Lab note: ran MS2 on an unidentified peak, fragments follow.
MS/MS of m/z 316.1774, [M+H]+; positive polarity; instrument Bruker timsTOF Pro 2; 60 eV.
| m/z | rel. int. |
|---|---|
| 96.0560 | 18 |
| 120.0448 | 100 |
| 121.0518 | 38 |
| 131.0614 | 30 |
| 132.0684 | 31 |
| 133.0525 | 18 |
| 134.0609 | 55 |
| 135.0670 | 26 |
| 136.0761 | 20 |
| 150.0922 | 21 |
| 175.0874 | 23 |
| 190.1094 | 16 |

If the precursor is [M+H]+, then M = 316.1774 - 1.0073 = 315.1701 Da.
24 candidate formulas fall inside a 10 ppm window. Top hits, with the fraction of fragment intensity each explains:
C13H22FN5O3 -1.7 ppm, 90%
C16H21N5O2 +1.9 ppm, 100%
C11H22ClN9 +4.6 ppm, 88%
best_formula=C16H21N5O2 ppm_error=+1.9 rdbe=9
The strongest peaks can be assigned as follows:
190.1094 C9H12N5+, loss of C7H10O2
175.0874 C10H11N2O+, loss of C6H11N3O
150.0922 C9H12NO+, loss of C7H10N4O
136.0761 C8H10NO+, loss of C8H12N4O
134.0609 C8H8NO+, loss of C8H14N4O
133.0525 C6H5N4+, loss of C10H17NO2
132.0684 C8H8N2+, loss of C8H14N3O2
120.0448 C7H6NO+, loss of C9H16N4O
96.0560 C4H6N3+, loss of C12H16N2O2
Likely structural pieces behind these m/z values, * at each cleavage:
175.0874 *Oc1ccccc1N1CCN(*)CC1
120.0448 *N(*)c1ccccc1OC
96.0560 *C(C)n1cncn1
Compound: 1-[4-(2-methoxyphenyl)piperazin-1-yl]-2-(1H-1,2,4-triazol-1-yl)propan-1-one. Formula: C16H21N5O2. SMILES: COc1ccccc1N1CCN(C(=O)C(C)n2cncn2)CC1.
